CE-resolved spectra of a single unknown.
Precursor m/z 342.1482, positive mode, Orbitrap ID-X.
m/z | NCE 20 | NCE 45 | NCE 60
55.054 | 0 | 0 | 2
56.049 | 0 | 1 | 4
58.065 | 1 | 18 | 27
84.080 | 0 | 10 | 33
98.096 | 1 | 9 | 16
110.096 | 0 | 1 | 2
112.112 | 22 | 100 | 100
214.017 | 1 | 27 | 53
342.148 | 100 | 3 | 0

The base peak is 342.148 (C15H24N3O4S+) when the collision energy is low and 112.112 (C7H14N+) when it is high.
adduct: [M+H]+
formula: C15H23N3O4S
name: Levosulpiride
smiles: CCN1CCCC1CNC(=O)c1cc(S(N)(=O)=O)ccc1OC
